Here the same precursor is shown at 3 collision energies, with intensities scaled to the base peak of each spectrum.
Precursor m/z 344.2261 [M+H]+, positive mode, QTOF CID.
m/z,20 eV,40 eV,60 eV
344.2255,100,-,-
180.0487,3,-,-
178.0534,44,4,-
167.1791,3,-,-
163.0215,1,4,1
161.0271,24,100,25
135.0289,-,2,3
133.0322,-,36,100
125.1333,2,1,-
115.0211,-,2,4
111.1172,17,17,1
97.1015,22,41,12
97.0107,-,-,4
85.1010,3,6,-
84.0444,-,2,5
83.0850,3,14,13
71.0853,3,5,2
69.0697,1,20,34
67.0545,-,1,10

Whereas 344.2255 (C18H34NO3S+) is the most intense fragment under gentle conditions, 133.0322 (C5H9O2S+) prevails under harsh ones.
1. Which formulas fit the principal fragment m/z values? 178.0534 C6H12NO3S+, 161.0271 C6H9O3S+, 133.0322 C5H9O2S+, 111.1172 C8H15+, 97.1015 C7H13+, 83.0850 C6H11+, 69.0697 C5H9+, 67.0545 C5H7+
2. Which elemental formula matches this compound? C18H33NO3S
3. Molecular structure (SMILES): C1C(CC(=O)NC(CC2CCCCC2)C(C)(C)C)CCS1(=O)=O
4. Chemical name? N-(1-cyclohexyl-3,3-dimethylbutan-2-yl)-2-(1,1-dioxo-1lambda6-thiolan-3-yl)acetamide
